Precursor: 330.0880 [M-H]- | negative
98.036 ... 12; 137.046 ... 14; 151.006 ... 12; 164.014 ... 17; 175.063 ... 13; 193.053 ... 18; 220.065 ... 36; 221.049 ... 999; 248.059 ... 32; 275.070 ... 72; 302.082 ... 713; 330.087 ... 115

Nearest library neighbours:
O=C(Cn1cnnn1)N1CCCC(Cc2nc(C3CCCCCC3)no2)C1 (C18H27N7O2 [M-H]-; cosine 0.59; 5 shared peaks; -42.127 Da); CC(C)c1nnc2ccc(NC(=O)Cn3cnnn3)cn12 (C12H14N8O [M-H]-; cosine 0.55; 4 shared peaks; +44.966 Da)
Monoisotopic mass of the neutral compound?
331.0948
Determine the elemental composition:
C14H14ClN7O
Peak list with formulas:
248.059 C12H11ClN3O-; 220.065 C11H11ClN3-
Annotation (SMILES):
CCc1c(NC(=O)Cn2cnnn2)cnn1-c1cccc(Cl)c1
MS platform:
Bruker timsTOF Pro 2
CE:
20 eV
CCS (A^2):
180.2
